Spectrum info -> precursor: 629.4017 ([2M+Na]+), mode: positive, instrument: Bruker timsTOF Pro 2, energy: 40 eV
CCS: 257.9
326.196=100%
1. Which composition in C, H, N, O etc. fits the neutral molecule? C16H25N5O
2. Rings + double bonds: 7
